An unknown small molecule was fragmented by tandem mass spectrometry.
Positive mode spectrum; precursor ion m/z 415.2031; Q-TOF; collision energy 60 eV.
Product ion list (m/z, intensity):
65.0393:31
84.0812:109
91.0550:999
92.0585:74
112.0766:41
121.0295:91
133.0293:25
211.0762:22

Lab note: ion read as [M+H]+, so M = 415.2031 - 1.0073 = 414.1958 Da.
My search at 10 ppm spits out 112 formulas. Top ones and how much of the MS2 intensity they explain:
C23H27FN2O4 +0.8 ppm, 100%
C16H27FN8O2S -0.8 ppm, 100%
C26H26N2O3 +3.6 ppm, 100%
Tie-break: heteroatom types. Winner C26H26N2O3 (+3.6 ppm, RDBE 15); runner-up C23H27FN2O4 needs more element kinds.
Identify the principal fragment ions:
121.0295 C7H5O2+, loss of C19H22N2O
112.0766 C6H10NO+, loss of C20H17NO2
91.0550 C7H7+, loss of C19H20N2O3; benzyl/tropylium
84.0812 C5H10N+, loss of C21H17NO3; tetrahydropyridinium (piperidine type)
65.0393 C5H5+, loss of C21H22N2O3
Name: 1-[2-(benzyloxy)benzoyl]-N-phenylpiperidine-4-carboxamide; Formula: C26H26N2O3; SMILES: O=C(Nc1ccccc1)C1CCN(C(=O)c2ccccc2OCc2ccccc2)CC1
